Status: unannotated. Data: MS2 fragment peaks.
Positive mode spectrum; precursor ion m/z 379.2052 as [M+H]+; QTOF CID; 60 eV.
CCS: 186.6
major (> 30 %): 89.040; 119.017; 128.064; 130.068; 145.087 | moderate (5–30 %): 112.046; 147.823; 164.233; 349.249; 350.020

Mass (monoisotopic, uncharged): 378.1977
What's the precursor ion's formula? C20H31N2O3S+
Dominant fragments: 130.068 C6H12NS+, 128.064 C10H8+, 119.017 C4H7O2S+, 89.040 C7H5+
m/z 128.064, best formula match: C10H8+
What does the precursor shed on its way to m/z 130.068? C14H19NO3
Anyone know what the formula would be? C20H30N2O3S
Calculate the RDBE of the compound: 7
Present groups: amide, tertiary amine, benzene ring
Canonical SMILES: CCN(Cc1ccc(C(=O)N(C2CC2)C2CCS(=O)(=O)C2)cc1)C(C)C
